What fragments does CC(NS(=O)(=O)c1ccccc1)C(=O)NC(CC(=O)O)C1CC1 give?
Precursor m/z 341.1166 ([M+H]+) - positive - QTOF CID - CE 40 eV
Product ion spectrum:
Mz 67.055 Int 7,
Mz 70.065 Int 17,
Mz 71.049 Int 21,
Mz 77.039 Int 59,
Mz 95.050 Int 11,
Mz 112.077 Int 4,
Mz 113.060 Int 4,
Mz 125.006 Int 4,
Mz 141.001 Int 100,
Mz 142.996 Int 6,
Mz 184.043 Int 51
CCS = 176.0
